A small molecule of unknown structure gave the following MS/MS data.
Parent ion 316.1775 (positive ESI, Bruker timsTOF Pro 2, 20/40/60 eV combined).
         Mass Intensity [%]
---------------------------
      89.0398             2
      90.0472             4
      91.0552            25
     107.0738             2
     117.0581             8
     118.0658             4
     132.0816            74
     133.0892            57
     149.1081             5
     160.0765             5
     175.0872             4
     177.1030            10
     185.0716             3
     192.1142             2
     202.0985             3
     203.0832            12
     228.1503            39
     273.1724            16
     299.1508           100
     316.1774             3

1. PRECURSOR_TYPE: [M+H]+
2. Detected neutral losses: H3N (ammonia) to 299.1508
3. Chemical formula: C16H21N5O2
4. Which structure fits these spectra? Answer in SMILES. Cc1cc(C)n(Cc2cccc(NC(C)C(=O)NC(N)=O)c2)n1
